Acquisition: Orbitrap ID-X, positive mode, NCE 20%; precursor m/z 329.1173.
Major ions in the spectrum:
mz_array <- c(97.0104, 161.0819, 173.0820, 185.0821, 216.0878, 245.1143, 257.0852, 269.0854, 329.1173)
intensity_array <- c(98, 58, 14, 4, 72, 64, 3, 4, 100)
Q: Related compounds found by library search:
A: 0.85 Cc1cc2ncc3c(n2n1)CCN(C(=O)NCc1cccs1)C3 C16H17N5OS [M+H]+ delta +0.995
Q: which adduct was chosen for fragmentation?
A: [M+H]+
Q: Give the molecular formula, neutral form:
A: C15H16N6OS
Q: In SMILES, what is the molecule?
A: Cn1nc(-c2cnccn2)cc1CNC(=O)NCc1cccs1
